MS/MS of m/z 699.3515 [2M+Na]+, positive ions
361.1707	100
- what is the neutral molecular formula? C18H24F2N2O2
- Instrument: Bruker timsTOF Pro 2
- CE: 20/40/60 eV combined
- Collision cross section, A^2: 259.0
